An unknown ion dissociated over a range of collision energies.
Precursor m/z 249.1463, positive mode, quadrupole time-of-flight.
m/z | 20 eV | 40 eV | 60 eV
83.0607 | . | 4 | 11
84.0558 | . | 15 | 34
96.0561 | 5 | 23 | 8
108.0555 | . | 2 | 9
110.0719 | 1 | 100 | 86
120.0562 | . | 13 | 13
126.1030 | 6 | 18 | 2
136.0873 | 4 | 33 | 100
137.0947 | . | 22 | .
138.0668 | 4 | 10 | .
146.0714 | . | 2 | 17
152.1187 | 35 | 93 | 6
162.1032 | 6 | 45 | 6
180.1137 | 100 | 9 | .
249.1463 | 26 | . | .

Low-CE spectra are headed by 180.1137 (C9H14N3O+); high-CE spectra are headed by 136.0873 (C7H10N3+).
Which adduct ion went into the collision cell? [M+H]+. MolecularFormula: C11H16N6O. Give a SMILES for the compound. CC(C)c1cc(NC(=O)C(C)n2cncn2)[nH]n1.
